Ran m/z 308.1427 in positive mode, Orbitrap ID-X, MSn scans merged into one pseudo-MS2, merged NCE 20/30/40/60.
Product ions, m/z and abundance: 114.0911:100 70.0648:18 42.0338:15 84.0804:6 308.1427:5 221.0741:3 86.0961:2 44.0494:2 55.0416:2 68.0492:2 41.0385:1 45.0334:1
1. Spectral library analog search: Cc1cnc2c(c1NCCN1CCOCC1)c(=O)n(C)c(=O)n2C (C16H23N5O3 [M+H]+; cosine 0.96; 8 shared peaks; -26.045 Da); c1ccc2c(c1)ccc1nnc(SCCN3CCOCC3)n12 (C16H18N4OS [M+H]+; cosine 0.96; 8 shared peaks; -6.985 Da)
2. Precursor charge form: [M+H]+
3. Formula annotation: C15H21N3O2S
4. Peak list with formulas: 114.0911 C6H12NO+; 84.0804 C5H10N+; 70.0648 C4H8N+; 42.0338 C2H4N+
5. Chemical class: Organoheterocyclic compounds / Benzimidazoles
6. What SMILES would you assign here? CCOc1ccc2nc(SCCN3CCOCC3)[nH]c2c1
7. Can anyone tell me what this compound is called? Fabomotizole
